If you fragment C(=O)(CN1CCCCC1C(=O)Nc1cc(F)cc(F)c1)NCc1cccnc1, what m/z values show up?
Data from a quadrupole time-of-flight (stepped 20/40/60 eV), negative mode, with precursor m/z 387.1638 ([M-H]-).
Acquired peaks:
88.020:5 108.026:7 128.032:100 258.125:17
Collision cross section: 190.7
